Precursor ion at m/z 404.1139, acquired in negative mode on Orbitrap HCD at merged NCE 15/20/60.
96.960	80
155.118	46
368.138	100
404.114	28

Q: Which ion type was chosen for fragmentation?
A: [M+Cl]-
Q: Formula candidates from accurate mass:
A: C11H25ClN7O3P (0.0 ppm), C17H24ClN3O4 (-2.8 ppm), C10H23F4N5O3S (-3.5 ppm), C15H23ClF3N3O2 (+3.8 ppm), C10H24ClN9O2S (-4.7 ppm); 36 CHNOPSFCl formulas within 5 ppm
Q: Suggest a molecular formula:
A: C17H24ClN3O4
Q: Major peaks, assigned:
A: 368.138 C17H23ClN3O4-; 155.118 C8H15N2O-
Q: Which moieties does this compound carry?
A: amide, methoxy, urea, benzene ring, piperidine, aryl chloride
Q: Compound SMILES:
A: COc1cc(NC(=O)N2CCCC(CNC(C)=O)C2)c(OC)cc1Cl
